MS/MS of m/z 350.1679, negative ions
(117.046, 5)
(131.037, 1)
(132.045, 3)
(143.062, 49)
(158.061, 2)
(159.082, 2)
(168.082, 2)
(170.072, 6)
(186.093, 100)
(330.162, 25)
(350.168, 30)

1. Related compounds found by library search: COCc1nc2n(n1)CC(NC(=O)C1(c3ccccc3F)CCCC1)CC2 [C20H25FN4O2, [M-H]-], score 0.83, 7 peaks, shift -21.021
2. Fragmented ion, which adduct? [M-H]-
3. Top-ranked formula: C21H22FN3O
4. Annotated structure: CC(NC(=O)C1(c2ccccc2F)CCCC1)c1nc2ccccc2[nH]1
5. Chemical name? N-[(1S)-1-(1H-1,3-benzodiazol-2-yl)ethyl]-1-(2-fluorophenyl)cyclopentane-1-carboxamide
6. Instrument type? Bruker timsTOF Pro 2
7. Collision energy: stepped 20/40/60 eV
8. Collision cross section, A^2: 187.1
